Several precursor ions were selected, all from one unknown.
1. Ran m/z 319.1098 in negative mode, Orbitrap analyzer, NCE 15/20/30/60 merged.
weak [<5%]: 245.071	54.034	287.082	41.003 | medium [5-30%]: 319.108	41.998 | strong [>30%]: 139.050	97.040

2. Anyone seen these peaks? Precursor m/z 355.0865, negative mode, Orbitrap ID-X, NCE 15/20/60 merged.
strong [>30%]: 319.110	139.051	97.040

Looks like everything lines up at 320.1171 from 319.1098 as [M-H]-, 320.1171 from 355.0865 as [M+Cl]- neutral.
{"formula": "C16H17FN2O4", "fragments": "from the [M+Cl]- precursor, 319.110 C16H16FN2O4-; 97.040 C4H5N2O-", "class": "Halobenzenes", "smiles": "COC(=O)C1C(c2cccc(F)c2)c2c([nH][nH]c2=O)CC1(C)O"}
